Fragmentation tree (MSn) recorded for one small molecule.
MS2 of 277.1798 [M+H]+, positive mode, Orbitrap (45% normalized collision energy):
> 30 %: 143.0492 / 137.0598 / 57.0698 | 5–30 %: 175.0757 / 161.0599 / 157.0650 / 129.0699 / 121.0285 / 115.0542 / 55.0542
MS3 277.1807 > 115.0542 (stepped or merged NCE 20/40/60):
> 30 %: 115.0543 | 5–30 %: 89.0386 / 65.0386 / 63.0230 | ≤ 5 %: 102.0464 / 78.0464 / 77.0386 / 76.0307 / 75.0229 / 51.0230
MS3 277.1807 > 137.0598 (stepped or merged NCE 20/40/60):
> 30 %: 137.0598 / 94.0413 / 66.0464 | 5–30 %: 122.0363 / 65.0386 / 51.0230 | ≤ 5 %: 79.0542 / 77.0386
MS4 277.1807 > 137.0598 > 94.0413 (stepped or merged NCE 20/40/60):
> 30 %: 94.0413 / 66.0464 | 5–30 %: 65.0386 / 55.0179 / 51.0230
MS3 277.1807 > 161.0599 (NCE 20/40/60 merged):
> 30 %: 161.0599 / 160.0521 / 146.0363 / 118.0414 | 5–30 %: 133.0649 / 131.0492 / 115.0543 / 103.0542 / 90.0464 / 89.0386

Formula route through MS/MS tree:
C17H25O3+ -(C8H18O3)-> C9H7+
C17H25O3+ -(C9H16O)-> C8H9O2+ -(C2H3O)-> C6H6O+
C17H25O3+ -(C7H16O)-> C10H9O2+
1. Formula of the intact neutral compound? C17H24O3
2. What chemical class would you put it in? Phenylpropanoids and polyketides > Cinnamic acids and derivatives > Hydroxycinnamic acids and derivatives
3. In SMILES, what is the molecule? CCCCCCCC(=O)C=Cc1ccc(O)c(OC)c1
